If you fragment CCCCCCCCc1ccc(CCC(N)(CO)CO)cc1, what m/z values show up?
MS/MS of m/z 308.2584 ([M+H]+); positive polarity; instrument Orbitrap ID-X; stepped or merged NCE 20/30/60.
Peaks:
41.0386:18, 43.0543:17, 57.0699:55, 71.0855:48, 82.0650:8, 91.0541:38, 105.0699:97, 117.0700:12, 128.0621:17, 129.0700:14, 131.0857:18, 142.0778:9, 143.0857:48, 157.1014:25, 203.1800:18, 229.1956:7, 243.2113:22, 255.2112:100, 308.2592:74
